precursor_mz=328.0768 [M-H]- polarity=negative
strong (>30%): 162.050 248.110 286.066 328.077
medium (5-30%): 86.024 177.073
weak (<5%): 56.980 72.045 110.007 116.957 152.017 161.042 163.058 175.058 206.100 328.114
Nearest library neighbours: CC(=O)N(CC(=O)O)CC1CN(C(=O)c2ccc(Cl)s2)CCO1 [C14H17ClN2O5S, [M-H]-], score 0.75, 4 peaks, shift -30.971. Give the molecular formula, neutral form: C15H20ClNO3S. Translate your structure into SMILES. CC(=O)N(CC(=O)O)CC1(c2ccc(Cl)s2)CCCCC1. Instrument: Orbitrap ID-X. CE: NCE 20/30/60 merged.
